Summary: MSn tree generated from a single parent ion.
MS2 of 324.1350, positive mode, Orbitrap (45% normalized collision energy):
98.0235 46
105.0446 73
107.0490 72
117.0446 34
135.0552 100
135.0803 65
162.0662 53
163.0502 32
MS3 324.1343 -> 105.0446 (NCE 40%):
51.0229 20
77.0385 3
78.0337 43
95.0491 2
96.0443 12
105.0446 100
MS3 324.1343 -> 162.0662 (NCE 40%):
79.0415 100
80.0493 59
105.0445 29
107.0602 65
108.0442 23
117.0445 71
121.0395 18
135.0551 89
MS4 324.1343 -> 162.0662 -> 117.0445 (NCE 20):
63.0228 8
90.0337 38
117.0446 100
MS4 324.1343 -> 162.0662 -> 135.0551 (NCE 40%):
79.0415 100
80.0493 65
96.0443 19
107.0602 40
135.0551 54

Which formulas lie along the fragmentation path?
C18H18N3O3+ -(C10H10O2)-> C8H8N3O+ -(CH3NO)-> C7H5N2+
C18H18N3O3+ -(C10H10O2)-> C8H8N3O+ -(CHN)-> C7H7N2O+
Adduct	[M+H]+
Formula	C18H17N3O3
Smiles	CCOc1ccc(CC(=O)Nc2cc(-c3cccnc3)no2)cc1
Name	2-(4-ETHOXYPHENYL)-N-[3-(PYRIDIN-3-YL)-1,2-OXAZOL-5-YL]ACETAMIDE
